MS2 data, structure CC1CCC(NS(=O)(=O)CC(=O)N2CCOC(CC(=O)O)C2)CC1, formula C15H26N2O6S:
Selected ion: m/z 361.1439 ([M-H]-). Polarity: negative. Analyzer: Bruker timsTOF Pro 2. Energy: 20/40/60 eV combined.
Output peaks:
strong (>30%): 144.067 [C6H10NO3-] 168.067 [C8H10NO3-] 168.103 190.091 [C8H16NO2S-] 216.070 [C9H14NO3S-] 248.024 [C8H10NO6S-] 361.144 [C15H25N2O6S-]
medium (5-30%): 120.960 125.025 [C6H5O3-] 138.056 [C7H8NO2-] 317.154 [C14H25N2O4S-]
CCS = 181.6
